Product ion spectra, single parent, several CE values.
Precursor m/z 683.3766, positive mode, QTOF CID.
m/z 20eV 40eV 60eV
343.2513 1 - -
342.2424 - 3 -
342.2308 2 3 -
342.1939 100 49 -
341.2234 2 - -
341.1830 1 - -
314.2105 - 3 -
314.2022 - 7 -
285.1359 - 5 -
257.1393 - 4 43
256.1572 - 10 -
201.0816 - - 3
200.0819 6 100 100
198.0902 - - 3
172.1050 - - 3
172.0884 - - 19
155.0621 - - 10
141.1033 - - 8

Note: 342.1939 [C18H24N5O2+] is the top peak at low CE, replaced by 200.0819 [C11H10N3O+] once the energy is high.
{"adduct": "[2M+H]+", "fragments": "342.1939 C18H24N5O2+; 257.1393 C14H17N4O+; 200.0819 C11H10N3O+; 172.0884 C10H10N3+; 155.0621 C10H7N2+", "formula": "C18H23N5O2", "smiles": "CN1CCN(C(=O)c2cccc(Nc3cnn(C)c3)c2)C(C)(C)C1=O"}
